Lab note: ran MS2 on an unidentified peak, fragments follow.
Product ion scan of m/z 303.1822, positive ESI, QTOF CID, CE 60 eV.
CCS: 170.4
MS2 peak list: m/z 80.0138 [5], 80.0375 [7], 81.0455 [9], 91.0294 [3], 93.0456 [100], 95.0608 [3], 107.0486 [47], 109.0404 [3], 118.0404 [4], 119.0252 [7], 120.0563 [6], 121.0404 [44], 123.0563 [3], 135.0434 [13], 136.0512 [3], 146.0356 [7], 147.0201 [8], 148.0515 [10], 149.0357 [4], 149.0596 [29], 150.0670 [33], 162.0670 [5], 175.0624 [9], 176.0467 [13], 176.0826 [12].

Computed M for [M+H]+: 303.1822 - 1.0073 = 302.1749
The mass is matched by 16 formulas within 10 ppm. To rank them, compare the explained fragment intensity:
C16H22N4O2 +2.1 ppm, 100%
C9H19FN10O +7.2 ppm, 80%
C11H23ClN8 +5.0 ppm, 71%
In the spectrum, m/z 176.0467 is attributed to C8H6N3O2+ from C16H22N4O2, which C9H19FN10O cannot reproduce.
Looks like C16H22N4O2 is the answer: fragments fit, +2.1 ppm, RDBE 8.
Here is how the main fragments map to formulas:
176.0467 C8H6N3O2+, loss of C8H17N
175.0624 C8H7N4O+, loss of C8H16O
150.0670 C7H8N3O+, loss of C9H15NO
148.0515 C7H6N3O+, loss of C9H17NO
107.0486 C7H7O+, loss of C9H16N4O
Everything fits CCC(CC)N(C(=O)c1cnc2ccc(OC)nn12)C1CC1, a C16H22N4O2 molecule.
